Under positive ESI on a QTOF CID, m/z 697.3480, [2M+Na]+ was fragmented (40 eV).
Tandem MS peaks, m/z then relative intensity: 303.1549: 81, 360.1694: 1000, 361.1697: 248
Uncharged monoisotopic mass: 337.1790
Proposed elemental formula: C20H23N3O2
